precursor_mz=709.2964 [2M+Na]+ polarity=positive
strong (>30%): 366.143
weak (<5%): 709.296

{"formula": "C18H21N3O4", "instrument": "Bruker timsTOF Pro 2", "collision_energy": "20 eV", "ccs": "250.5"}
